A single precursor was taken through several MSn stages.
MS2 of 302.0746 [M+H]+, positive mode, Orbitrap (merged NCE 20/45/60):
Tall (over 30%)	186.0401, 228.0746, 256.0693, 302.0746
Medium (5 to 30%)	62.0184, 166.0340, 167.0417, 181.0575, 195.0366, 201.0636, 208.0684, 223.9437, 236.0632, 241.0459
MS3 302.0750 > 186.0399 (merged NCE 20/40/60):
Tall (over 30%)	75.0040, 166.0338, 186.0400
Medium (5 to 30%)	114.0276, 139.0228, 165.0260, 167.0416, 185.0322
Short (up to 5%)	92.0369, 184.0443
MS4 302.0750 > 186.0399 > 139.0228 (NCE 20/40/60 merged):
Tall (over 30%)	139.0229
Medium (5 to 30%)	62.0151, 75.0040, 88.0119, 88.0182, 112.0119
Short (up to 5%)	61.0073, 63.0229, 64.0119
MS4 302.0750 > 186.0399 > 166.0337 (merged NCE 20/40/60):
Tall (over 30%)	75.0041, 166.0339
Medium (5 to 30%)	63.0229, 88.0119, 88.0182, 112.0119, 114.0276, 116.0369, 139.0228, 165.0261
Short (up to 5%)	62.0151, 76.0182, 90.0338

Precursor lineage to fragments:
C12H11F3N3O3+ -(C4H6NO3)-> C8H5F3N2+ -(CH2FN)-> C7H3F2N+
C12H11F3N3O3+ -(C4H6NO3)-> C8H5F3N2+ -(FH)-> C8H4F2N2+
Question: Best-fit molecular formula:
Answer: C12H10F3N3O3
Question: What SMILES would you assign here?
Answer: CC(NC(=O)c1ccn2cc(C(F)(F)F)nc2c1)C(=O)O
